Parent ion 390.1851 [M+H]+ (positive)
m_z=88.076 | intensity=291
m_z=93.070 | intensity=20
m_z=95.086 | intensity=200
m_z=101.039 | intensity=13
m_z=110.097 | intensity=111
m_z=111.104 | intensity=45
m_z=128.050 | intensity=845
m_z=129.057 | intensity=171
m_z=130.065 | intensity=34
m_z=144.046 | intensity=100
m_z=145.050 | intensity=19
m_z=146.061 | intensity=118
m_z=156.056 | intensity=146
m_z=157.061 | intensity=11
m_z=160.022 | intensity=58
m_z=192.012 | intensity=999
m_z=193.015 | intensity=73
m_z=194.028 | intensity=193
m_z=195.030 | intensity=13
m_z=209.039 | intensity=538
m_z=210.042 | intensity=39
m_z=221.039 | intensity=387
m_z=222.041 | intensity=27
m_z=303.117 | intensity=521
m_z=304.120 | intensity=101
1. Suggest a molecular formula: C20H27N3O3S
2. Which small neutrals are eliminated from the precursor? C4H9NO (morpholine) to 303.117
3. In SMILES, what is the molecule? O=S(=O)(NCC1(N2CCOCC2)CCCCC1)c1cccc2cnccc12
4. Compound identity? N-{[1-(morpholin-4-yl)cyclohexyl]methyl}isoquinoline-5-sulfonamide
5. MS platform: Bruker timsTOF Pro 2
6. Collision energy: 40 eV
7. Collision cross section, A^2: 190.6
